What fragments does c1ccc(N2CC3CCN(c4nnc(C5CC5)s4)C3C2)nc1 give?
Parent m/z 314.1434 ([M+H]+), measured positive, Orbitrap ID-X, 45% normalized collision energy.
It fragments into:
peaks <- data.frame(mz = c(67.0542, 68.0494, 79.0542, 80.0494, 94.0651, 95.0604, 107.0604, 125.0168, 142.0434, 145.0761, 147.0917, 154.0433, 173.1075, 185.0823, 192.0592, 194.0748, 208.0906, 213.1138, 220.0906, 314.1438),
  intensity = c(54, 27, 59, 30, 65, 101, 114, 90, 57, 87, 73, 81, 1000, 38, 29, 39, 26, 35, 641, 133),
  ann = c("C5H7+", "C4H6N+", "C6H7+", "C5H6N+", "C6H8N+", "C5H7N2+", "C6H7N2+", "C5H5N2S+", "C5H8N3S+", "C9H9N2+", "C9H11N2+", "C6H8N3S+", "C11H13N2+", NA, "C9H10N3S+", "C9H12N3S+", "C10H14N3S+", NA, "C11H14N3S+", "C16H20N5S+"))
